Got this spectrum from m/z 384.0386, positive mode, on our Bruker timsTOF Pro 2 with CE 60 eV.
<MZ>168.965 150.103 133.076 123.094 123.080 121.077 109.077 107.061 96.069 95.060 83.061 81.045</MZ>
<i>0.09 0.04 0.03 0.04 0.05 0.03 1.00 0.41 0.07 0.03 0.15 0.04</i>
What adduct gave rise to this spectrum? [M+H]+. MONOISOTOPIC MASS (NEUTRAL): 383.0303. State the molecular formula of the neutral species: C15H18BrN3O2S. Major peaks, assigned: 168.965 C7H6Br+, 150.103 C8H12N3+, 109.077 C6H9N2+, 107.061 C6H7N2+, 96.069 C5H8N2+, 95.060 C5H7N2+, 83.061 C4H7N2+, 81.045 C4H5N2+. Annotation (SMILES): Cc1ccc(S(=O)(=O)N2CCC(c3nccn3C)C2)cc1Br. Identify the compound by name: 2-[1-(3-bromo-4-methylbenzenesulfonyl)pyrrolidin-3-yl]-1-methyl-1H-imidazole.
